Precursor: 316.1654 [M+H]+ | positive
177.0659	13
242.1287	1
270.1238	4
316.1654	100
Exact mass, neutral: 315.1583
Which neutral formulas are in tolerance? C17H21N3O3 (-0.5 ppm), C9H23ClFN7O2 (-1.4 ppm), C12H24F3N3OS (-3.5 ppm), C11H27Cl2N5O (-3.6 ppm); 16 CHNOPSFCl formulas within 5 ppm
Which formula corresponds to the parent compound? C17H21N3O3
Major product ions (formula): 270.1238 C15H16N3O2+
Which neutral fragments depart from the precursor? C2H6O (ethanol) to 270.1238
Which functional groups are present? ester, amide, pyridine, piperidine, imidazole
Structural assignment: CCOC(=O)C1CCN(C(=O)c2cn3cc(C)ccc3n2)CC1
MS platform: Orbitrap ID-X
Energy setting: NCE 20%
